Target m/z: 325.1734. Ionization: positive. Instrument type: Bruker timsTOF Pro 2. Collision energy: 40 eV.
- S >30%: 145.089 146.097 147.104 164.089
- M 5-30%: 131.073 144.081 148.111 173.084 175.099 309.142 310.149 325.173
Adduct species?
[M+H]+
Elemental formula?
C17H22F2N2O2
What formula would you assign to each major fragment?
310.149 C16H20F2N2O2+; 309.142 C16H19F2N2O2+; 175.099 C11H13NO+; 173.084 C11H11NO+; 164.089 C7H12F2NO+; 146.097 C10H12N+; 145.089 C10H11N+; 144.081 C10H10N+
Count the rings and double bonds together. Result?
7
Structural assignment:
CN(C)c1ccc(C2(C(=O)N3CCOCC(F)(F)C3)CC2)cc1
